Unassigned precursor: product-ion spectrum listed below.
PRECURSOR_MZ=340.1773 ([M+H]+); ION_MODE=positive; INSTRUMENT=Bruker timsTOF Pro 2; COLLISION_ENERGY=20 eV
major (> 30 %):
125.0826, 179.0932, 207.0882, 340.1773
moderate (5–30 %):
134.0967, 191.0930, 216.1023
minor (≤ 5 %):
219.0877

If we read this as [M+H]+, the neutral should be 340.1773 - 1.0073 = 339.1700 Da.
Of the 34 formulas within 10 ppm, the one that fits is C18H21N5O2 (+1.5 ppm, RDBE 11).
Here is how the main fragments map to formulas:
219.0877 C10H11N4O2+, loss of C8H11N
216.1023 C13H14NO2+, loss of C5H8N4
207.0882 C9H11N4O2+, loss of C9H11N
191.0930 C9H11N4O+, loss of C9H11NO
179.0932 C8H11N4O+, loss of C10H11NO
134.0967 C9H12N+, loss of C9H10N4O2
125.0826 C5H9N4+, loss of C13H13NO2
Q: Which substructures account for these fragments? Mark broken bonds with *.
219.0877 *CC(CC(*)=O)C(=O)N1CCCn2ncnc21
216.1023 *C(=O)C1CC(=O)N(c2cccc(CC)c2)C1
207.0882 *C(=O)CC(*)C(=O)N1CCCn2ncnc21
191.0930 *CC(C*)C(=O)N1CCCn2ncnc21
Output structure CCc1cccc(N2CC(C(=O)N3CCCn4ncnc43)CC2=O)c1, formula C18H21N5O2.
